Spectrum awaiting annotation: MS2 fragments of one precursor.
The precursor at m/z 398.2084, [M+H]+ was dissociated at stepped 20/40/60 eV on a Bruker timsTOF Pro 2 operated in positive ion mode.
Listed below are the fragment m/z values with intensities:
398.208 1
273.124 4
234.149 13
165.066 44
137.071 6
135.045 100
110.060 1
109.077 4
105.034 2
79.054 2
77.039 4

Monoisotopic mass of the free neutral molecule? 397.2002
Parent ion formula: C22H28N3O4+
Fragment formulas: 273.124 C15H17N2O3+; 234.149 C14H20NO2+; 165.066 C8H9N2O2+; 137.071 C7H9N2O+; 135.045 C8H7O2+
Note: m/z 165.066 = C8H9N2O2+
Precursor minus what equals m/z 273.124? C7H11NO
Class-specific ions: 135.045 = methylenedioxybenzyl or methoxybenzoyl, 77.039 = phenyl
Suggest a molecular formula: C22H27N3O4
Structural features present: urea, benzene ring, pyridine
Suggested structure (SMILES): c12cc(CN(C(=O)Nc3c(C)ccn(C)c3=O)C3CCCCC3)ccc1OCO2
